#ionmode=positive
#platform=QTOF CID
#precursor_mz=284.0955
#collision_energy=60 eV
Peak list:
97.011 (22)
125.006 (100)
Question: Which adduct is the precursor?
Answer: [M+H]+
Question: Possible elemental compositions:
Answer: C13H17NO4S (+1.4 ppm), C8H12F3N5O3 (-3.5 ppm), C9H17NO9 (-7.4 ppm); 27 CHNOPSFCl formulas within 10 ppm
Question: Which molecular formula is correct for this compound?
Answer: C13H17NO4S
Question: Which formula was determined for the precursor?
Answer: C13H18NO4S+
Question: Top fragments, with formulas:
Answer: 125.006 C6H5OS+; 97.011 C5H5S+
Question: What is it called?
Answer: 2-[1-(5-methylthiophen-2-yl)-N-(oxan-4-yl)formamido]acetic acid
Question: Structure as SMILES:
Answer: Cc1ccc(C(=O)N(CC(=O)O)C2CCOCC2)s1
